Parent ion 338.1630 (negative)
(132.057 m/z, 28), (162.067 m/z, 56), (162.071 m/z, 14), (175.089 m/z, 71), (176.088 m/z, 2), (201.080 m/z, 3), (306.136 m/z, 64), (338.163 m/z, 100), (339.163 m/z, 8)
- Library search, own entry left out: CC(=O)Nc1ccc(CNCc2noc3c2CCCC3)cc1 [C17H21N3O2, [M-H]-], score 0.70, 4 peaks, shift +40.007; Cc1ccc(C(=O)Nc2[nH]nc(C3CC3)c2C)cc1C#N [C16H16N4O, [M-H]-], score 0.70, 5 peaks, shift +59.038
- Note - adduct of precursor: [M-H]-
- Formula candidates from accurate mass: C15H30FNO2S2 (+0.2 ppm), C18H21N5O2 (+2.2 ppm), C14H29NO6S (-3.8 ppm), C13H21F4N5O (+6.1 ppm); 33 CHNOPSFCl formulas within 10 ppm
- Give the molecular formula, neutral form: C18H21N5O2
- Determine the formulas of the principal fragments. 201.080 C10H9N4O-, 175.089 C10H11N2O-
- Substructures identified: amide, methoxy, aniline nitrogen, benzene ring, pyridine, pyrazole
- Identify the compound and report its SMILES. COc1c(C(=O)NC(C)CNc2ccccc2)cnc2c1cnn2C
- Which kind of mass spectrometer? Bruker timsTOF Pro 2
- Collision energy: 20 eV
- CCS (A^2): 185.1
